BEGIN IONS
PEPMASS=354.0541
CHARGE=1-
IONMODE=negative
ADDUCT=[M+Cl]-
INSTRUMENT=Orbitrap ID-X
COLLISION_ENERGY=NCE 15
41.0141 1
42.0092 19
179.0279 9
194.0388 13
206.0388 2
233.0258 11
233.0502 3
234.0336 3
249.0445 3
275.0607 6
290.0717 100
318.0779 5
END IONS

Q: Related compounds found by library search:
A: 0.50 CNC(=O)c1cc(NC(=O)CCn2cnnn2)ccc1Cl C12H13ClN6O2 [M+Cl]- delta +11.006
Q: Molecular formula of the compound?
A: C12H13N7O2S
Q: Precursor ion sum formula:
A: C12H13ClN7O2S-
Q: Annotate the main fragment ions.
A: 318.0779 C12H12N7O2S-
Q: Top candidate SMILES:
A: Cc1noc(CNC(=O)c2c(-n3cnnn3)sc(C)c2C)n1
